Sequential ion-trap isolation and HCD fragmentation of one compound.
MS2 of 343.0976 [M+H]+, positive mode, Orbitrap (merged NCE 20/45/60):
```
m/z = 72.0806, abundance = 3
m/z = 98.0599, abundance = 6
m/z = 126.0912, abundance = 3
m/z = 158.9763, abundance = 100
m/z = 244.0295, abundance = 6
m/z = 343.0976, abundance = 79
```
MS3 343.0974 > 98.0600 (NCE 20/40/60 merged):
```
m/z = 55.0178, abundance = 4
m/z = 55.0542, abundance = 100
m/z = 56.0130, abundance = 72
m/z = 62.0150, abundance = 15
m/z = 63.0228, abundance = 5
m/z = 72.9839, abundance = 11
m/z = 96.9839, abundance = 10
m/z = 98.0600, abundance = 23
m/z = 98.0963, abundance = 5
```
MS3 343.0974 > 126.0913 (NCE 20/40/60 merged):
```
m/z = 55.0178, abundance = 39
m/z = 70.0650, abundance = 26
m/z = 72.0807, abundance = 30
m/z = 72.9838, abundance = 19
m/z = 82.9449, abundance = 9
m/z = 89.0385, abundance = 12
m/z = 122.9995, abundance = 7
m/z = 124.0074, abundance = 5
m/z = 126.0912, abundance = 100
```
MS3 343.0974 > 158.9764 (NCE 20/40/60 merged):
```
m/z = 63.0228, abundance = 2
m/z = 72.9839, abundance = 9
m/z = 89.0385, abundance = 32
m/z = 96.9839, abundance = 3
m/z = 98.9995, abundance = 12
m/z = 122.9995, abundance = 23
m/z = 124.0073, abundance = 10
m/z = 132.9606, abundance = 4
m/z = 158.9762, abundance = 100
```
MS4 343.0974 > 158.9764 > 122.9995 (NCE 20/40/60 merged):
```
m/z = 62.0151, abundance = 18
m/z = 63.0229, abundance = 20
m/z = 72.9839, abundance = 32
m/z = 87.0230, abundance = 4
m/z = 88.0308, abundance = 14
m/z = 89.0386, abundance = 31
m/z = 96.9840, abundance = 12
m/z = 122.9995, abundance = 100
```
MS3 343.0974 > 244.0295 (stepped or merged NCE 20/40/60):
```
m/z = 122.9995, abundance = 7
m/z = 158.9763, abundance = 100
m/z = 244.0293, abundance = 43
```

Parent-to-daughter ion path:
C16H21Cl2N2O2+ -(C11H13Cl2NO)-> C5H8NO+
C16H21Cl2N2O2+ -(C9H9Cl2NO)-> C7H12NO+
C16H21Cl2N2O2+ -(C9H16N2O2)-> C7H5Cl2+ -(ClH)-> C7H4Cl+
C16H21Cl2N2O2+ -(C5H9NO)-> C11H12Cl2NO+
formula	C16H20Cl2N2O2
smiles	O=C(C1CN(Cc2ccc(Cl)cc2Cl)CCO1)N1CCCC1
name	4-[(2,4-dichlorophenyl)methyl]-2-(pyrrolidine-1-carbonyl)morpholine
